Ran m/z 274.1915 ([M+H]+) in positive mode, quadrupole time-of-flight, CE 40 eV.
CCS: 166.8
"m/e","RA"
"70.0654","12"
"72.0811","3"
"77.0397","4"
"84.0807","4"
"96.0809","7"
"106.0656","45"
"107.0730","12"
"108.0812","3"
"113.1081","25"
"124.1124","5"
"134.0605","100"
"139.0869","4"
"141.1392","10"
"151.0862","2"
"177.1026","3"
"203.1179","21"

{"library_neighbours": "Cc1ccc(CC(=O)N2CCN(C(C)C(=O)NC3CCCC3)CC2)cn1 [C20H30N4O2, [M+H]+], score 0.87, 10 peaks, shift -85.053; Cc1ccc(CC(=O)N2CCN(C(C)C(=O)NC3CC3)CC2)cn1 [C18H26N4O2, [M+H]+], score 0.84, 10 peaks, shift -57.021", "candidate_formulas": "C16H23N3O (+0.4 ppm), C13H24FN3O2 (-3.8 ppm), C11H23F4N3 (+5.2 ppm), C9H20FN9 (+6.1 ppm); 6 CHNOPSFCl formulas within 10 ppm", "formula": "C16H23N3O", "smiles": "N1(C(=O)Cc2cnccc2C)CCC(N2CCCC2)C1", "name": "1-{[1,3'-bipyrrolidin]-1'-yl}-2-(4-methylpyridin-3-yl)ethan-1-one"}
